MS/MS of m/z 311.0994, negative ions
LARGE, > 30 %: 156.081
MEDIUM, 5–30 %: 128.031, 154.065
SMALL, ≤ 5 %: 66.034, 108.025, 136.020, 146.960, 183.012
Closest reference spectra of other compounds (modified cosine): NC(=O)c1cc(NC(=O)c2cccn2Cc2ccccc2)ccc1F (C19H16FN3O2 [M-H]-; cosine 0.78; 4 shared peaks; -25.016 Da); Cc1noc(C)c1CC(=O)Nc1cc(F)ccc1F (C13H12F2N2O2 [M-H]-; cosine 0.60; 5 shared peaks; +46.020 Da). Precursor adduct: [M-H]-. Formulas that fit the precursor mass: C12H16N4O6 (-1.0 ppm), C15H21ClN2OS (+1.2 ppm), C18H14F2N2O (-2.4 ppm), C13H23ClFO3P (+3.0 ppm); 25 CHNOPSFCl formulas within 5 ppm. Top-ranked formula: C18H14F2N2O. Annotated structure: O=C(Nc1cc(F)ccc1F)C(c1ccccc1)n1cccc1. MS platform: Orbitrap ID-X. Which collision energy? NCE 60%.
